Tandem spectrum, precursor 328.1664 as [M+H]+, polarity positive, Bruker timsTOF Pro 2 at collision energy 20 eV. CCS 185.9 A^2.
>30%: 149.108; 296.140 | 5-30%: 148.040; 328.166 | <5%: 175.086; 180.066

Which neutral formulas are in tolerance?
C18H21N3O3 (+2.5 ppm), C12H23F2N3O5 (-4.4 ppm), C15H25N3O3S (-7.8 ppm); 36 CHNOPSFCl formulas within 10 ppm
What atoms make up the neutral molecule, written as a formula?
C18H21N3O3
Formula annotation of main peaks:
296.140 C17H18N3O2+; 180.066 C9H10NO3+; 149.108 C9H13N2+; 148.040 C8H6NO2+
SMILES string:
COC(=O)c1c(C)[nH]c(C(=O)N2CCCC2c2cccnc2)c1C
